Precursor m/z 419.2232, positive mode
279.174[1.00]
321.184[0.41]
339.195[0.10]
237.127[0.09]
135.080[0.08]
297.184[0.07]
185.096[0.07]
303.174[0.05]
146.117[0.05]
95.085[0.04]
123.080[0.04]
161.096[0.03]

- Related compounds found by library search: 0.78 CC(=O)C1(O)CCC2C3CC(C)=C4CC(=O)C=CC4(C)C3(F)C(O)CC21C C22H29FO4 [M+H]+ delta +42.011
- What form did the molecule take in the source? [M+H]+
- Neutral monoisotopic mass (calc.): 418.2156
- Molecular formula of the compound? C24H31FO5
- What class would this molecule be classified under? Lipids and lipid-like molecules > Steroids and steroid derivatives > Pregnane steroids
- Best-matching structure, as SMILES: CC(=O)OC1(C(C)=O)CCC2C3CC(C)C4=CC(=O)C=CC4(C)C3(F)C(O)CC21C
- Name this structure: Fluorometholone acetate
- Which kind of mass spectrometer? Orbitrap ID-X
- CE: NCE 15%
